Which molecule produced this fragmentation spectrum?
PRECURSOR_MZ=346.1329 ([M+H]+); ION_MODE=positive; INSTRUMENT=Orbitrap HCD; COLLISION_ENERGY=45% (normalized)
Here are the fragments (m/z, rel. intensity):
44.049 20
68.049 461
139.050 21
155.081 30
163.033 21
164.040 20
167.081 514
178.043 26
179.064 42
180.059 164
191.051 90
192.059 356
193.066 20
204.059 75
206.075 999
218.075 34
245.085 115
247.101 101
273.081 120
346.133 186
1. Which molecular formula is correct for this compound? C16H19N5O2S
2. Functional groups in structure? imide, urea, piperazine, thiophene, pyrimidine
3. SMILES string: c1(N2CCN3C(=O)N(CC)C(=O)C3C2)ncnc2sc(CC)cc12
